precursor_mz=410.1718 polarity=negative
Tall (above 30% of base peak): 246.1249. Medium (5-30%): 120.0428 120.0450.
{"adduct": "[M+HCOO]-", "candidate_formulas": "C21H23N3O3 (-0.9 ppm), C10H26ClF2N7O3 (-4.9 ppm), C14H28N3O6P (+5.5 ppm); 55 CHNOPSFCl formulas within 10 ppm", "formula": "C21H23N3O3", "smiles": "NC(=O)c1ccc(CNC(=O)C2CCCN2C(=O)Cc2ccccc2)cc1", "instrument": "Bruker timsTOF Pro 2", "collision_energy": "40 eV", "ccs": "198.2"}
